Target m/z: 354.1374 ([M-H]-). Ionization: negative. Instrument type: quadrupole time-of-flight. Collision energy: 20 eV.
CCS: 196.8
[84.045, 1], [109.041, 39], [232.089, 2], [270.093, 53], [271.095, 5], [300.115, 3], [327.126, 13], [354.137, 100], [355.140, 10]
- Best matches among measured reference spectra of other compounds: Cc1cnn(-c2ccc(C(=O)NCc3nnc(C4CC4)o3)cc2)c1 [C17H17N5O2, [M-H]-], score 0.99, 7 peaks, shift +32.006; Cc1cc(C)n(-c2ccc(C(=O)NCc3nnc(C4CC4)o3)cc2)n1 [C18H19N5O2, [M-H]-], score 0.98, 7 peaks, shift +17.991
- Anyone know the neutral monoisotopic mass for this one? 355.1445
- Formulas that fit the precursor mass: C18H18FN5O2 (+0.6 ppm), C12H24Cl2FN7 (-2.1 ppm), C16H23FN3O3P (-4.0 ppm), C11H23F2N7S2 (+6.3 ppm); 56 CHNOPSFCl formulas within 10 ppm
- Which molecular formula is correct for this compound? C18H18FN5O2
- Give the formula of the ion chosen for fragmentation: C18H17FN5O2-
- Output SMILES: c1(CNC(=O)c2ccc(-n3nc(C)cc3C)c(F)c2)nnc(C2CC2)o1
